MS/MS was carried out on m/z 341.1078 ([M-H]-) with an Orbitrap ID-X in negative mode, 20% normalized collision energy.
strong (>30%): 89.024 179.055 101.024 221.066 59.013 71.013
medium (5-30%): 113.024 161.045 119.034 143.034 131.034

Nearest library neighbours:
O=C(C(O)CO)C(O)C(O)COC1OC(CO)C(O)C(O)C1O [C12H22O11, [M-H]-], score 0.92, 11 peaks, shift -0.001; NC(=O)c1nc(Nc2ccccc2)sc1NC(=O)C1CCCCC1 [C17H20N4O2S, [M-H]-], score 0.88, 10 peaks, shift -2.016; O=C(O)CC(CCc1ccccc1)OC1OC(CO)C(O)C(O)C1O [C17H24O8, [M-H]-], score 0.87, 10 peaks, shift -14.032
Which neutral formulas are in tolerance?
C17H24ClO3P (-0.2 ppm), C13H23FO7S (+0.7 ppm), C12H22O11 (-3.3 ppm), C19H19ClN2O2 (+4.6 ppm), C10H15FN10OS (+4.6 ppm); 36 CHNOPSFCl formulas within 5 ppm
Anyone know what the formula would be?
C12H22O11
Which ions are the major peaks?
179.055 C6H11O6-; 101.024 C4H5O3-; 89.024 C3H5O3-
Which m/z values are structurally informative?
113.024 = hexuronic-acid or hexose ring fragment, 59.013 = acetate or sugar cross-ring ion
Groups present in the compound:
alcohol; glycoside
Library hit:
melibiose
Deduced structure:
OC1C(COC2OC(CO)C(O)C(O)C2O)OC(O)C(O)C1O
Organisms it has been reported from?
Escherichia coli, Homo sapiens, Gentiana lutea, Acanthophyllum gypsophiloides and others
